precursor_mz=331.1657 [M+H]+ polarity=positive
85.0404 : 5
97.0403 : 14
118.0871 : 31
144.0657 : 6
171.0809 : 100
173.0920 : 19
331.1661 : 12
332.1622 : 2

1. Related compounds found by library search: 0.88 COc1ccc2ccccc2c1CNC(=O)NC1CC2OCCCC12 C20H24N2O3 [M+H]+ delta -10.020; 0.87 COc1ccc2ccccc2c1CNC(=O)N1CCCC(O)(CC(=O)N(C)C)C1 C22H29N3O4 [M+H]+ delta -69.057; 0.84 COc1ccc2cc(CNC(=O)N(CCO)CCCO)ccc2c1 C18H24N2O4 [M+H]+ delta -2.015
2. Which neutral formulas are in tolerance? C18H22N2O4 (+1.4 ppm), C16H27O5P (-3.6 ppm), C8H24Cl2N10 (+6.6 ppm), C13H28FO6P (-7.1 ppm); 47 CHNOPSFCl formulas within 10 ppm
3. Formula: C18H22N2O4
4. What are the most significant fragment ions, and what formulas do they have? 173.0920 C7H13N2O3+; 171.0809 C12H11O+; 118.0871 C5H12NO2+
5. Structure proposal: COc1ccc2ccccc2c1CNC(=O)NCC1OCCCO1
6. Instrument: Bruker timsTOF Pro 2
7. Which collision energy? 20 eV
8. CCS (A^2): 172.2
